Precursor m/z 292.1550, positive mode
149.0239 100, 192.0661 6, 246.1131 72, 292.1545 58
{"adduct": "[M+H]+", "candidate_formulas": "C9H21N7O2S (-0.1 ppm), C16H21NO4 (+2.3 ppm), C17H22FNS (+7.0 ppm), C13H25NO4S (-9.3 ppm); 17 CHNOPSFCl formulas within 10 ppm", "formula": "C16H21NO4", "precursor_ion": "C16H22NO4+", "fragments": "246.1131 C14H16NO3+, 192.0661 C10H10NO3+, 149.0239 C8H5O3+", "smiles": "CCOCC1CCCN(C(=O)c2ccc(C(=O)O)cc2)C1", "instrument": "Bruker timsTOF Pro 2", "collision_energy": "20 eV", "ccs": "168.0"}
